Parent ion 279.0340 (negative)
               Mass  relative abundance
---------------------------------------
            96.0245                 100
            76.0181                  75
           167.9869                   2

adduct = [M-H]-
formula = C13H10ClFN2O2
fragments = 96.0245 C5H3FN-, 76.0181 C5H2N-
smiles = COc1cc(NC(=O)c2ccncc2F)ccc1Cl
instrument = Bruker timsTOF Pro 2
collision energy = 60 eV
ccs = 171.4
